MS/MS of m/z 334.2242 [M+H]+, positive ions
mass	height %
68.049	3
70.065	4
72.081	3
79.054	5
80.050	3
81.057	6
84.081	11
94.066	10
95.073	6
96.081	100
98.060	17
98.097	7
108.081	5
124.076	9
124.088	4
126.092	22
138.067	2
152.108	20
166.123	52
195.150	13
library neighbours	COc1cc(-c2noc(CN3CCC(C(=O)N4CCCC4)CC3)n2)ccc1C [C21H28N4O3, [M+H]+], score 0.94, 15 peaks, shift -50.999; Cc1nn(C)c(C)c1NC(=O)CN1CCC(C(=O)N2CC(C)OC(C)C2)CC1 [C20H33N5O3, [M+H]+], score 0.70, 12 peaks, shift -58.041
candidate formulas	C17H27N5O2 (+1.3 ppm), C14H28FN5O3 (-2.1 ppm), C12H28ClN9 (+3.9 ppm), C12H27F4N5O (+5.3 ppm); 12 CHNOPSFCl formulas within 10 ppm
formula	C17H27N5O2
diagnostic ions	84.081 = tetrahydropyridinium (piperidine type)
rdbe	7
groups	amide, tertiary amine, piperidine, pyrrolidine, pyrazole
smiles	Cc1cc(NC(=O)CN2CCC(C(=O)N3CCCC3)CC2)n(C)n1
instrument	Bruker timsTOF Pro 2
collision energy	60 eV
ccs	188.4
